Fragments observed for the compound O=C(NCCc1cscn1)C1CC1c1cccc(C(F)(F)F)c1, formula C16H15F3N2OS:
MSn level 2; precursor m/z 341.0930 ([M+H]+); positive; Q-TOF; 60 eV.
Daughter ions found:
strong (>30%): 112.023 115.055 116.063 144.058 145.046 164.044 165.052 193.047 195.043
medium (5-30%): 85.012 100.023 127.055 159.042 175.037 223.048
CCS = 183.9
